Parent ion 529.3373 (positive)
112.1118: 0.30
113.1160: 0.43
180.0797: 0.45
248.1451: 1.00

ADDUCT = [2M+H]+
FORMULA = C15H21FN2O
FRAGMENTS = 248.1451 C15H19FNO+, 180.0797 C13H10N+, 112.1118 C7H14N+
NAME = 1-[3-(1-aminoethyl)piperidin-1-yl]-2-(3-fluorophenyl)ethan-1-one
SMILES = CC(N)C1CCCN(C(=O)Cc2cccc(F)c2)C1
INSTRUMENT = Bruker timsTOF Pro 2
COLLISION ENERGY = 60 eV
CCS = 221.8
